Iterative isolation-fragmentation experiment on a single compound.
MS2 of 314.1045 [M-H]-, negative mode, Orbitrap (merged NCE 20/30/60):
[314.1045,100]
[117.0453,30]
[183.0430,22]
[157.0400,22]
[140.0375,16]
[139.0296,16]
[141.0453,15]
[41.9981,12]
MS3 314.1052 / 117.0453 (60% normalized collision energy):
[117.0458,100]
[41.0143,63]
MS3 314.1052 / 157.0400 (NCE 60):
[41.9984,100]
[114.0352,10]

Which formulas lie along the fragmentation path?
C18H12N5O-, minus C11H7N3O gives C7H5N2-
Neutral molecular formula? C18H13N5O
What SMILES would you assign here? c1cc(-c2nc(Cn3cnc4ccccc43)no2)c2[nH]ccc2c1
